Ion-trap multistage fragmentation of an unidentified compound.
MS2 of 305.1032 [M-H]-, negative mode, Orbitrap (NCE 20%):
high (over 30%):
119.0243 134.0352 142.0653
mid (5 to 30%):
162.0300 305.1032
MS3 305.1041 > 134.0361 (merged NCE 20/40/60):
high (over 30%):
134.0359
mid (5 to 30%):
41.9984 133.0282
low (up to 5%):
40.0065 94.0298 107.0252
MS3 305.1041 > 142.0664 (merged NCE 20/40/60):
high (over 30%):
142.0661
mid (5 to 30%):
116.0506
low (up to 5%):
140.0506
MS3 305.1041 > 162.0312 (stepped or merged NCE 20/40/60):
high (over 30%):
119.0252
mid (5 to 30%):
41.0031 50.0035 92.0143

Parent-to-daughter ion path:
C17H13N4O2- -(C11H9NO)-> C6H4N3O-
C17H13N4O2- -(C7H5N3O2)-> C10H8N-
C17H13N4O2- -(C10H9N)-> C7H4N3O2-
1. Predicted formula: C17H14N4O2
2. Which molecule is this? 5-{5-[2-(1H-INDOL-3-YL)ETHYL]-1,2,4-OXADIAZOL-3-YL}-1,2-DIHYDROPYRIDIN-2-ONE
3. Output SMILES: O=c1ccc(-c2noc(CCc3c[nH]c4ccccc34)n2)c[nH]1
